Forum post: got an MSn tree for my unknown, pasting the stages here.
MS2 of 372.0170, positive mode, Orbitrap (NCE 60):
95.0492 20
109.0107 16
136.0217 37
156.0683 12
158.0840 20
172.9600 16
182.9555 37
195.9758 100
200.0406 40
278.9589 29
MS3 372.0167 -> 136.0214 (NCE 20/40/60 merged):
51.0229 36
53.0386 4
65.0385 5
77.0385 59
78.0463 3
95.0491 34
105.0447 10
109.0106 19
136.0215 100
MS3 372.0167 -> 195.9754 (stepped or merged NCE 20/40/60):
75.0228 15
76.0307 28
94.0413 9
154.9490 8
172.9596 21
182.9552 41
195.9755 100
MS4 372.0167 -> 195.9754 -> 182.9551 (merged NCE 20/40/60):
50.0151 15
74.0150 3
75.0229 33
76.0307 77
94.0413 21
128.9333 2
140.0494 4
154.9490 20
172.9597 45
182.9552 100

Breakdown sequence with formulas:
C17H15BrN3S+ -(C10H9BrN2)-> C7H6NS+
Adduct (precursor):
[M+H]+
Predicted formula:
C17H14BrN3S
Structure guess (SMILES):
Brc1ccc(-n2ncc(C(=S)Nc3ccccc3)c2C)cc1
